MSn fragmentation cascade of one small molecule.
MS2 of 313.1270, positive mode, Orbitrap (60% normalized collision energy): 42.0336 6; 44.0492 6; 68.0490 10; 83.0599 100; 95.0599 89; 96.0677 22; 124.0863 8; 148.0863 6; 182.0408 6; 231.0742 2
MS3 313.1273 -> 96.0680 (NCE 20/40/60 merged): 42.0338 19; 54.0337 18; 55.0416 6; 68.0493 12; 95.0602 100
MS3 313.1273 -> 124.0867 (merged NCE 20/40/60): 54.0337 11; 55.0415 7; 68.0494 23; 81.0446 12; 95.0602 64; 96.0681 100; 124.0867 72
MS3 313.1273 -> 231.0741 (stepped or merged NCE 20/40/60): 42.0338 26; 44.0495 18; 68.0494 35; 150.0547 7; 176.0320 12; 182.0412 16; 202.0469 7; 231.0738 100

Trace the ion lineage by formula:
C14H16F3N4O+ -(C9H8F3N2O)-> C5H8N2+
C14H16F3N4O+ -(C8H6F3NO)-> C6H10N3+
C14H16F3N4O+ -(C4H6N2)-> C10H10F3N2O+
1. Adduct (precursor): [M+H]+
2. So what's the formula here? C14H15F3N4O
3. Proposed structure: N1(Cc2cncn2C)CC(Oc2ccnc(C(F)(F)F)c2)C1
